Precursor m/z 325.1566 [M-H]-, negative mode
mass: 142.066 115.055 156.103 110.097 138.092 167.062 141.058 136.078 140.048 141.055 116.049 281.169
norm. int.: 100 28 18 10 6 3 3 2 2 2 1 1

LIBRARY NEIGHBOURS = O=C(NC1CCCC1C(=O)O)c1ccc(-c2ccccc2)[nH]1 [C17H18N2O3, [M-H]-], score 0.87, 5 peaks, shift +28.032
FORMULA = C19H22N2O3
PRECURSOR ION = C19H21N2O3-
SMILES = O=C(O)CCC1CCCCN1C(=O)c1ccc(-c2ccccc2)[nH]1
INSTRUMENT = Bruker timsTOF Pro 2
COLLISION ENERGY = 60 eV
CCS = 180.3
